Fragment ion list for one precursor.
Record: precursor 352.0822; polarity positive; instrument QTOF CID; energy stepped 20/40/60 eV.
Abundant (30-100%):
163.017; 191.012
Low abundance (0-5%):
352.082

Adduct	[M+H]+
Formula	C15H9F4N5O
Smiles	O=C(Nc1ccccc1-c1nn[nH]n1)c1cccc(C(F)(F)F)c1F
Name	2-fluoro-N-[2-(2H-1,2,3,4-tetrazol-5-yl)phenyl]-3-(trifluoromethyl)benzamide
